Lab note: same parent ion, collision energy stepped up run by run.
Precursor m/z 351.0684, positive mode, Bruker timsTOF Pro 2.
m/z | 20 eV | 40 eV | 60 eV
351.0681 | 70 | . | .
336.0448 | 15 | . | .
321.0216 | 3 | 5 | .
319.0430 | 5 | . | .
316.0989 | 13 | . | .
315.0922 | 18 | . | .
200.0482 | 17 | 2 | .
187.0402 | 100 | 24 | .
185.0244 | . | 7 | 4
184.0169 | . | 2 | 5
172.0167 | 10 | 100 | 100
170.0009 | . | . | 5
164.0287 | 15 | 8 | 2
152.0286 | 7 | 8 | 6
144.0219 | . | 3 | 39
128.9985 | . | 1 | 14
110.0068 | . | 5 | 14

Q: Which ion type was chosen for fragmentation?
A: [M+H]+
Q: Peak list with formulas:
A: 336.0448 C14H13ClN4O2S+, 316.0989 C15H16N4O2S+, 315.0922 C15H15N4O2S+, 172.0167 C7H7ClNO2+
Q: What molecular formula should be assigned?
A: C15H15ClN4O2S
Q: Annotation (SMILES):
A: COc1cc(NCc2nc(-c3cccs3)n[nH]2)c(OC)cc1Cl
Q: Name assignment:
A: 4-chloro-2,5-dimethoxy-N-{[3-(thiophen-2-yl)-1H-1,2,4-triazol-5-yl]methyl}aniline
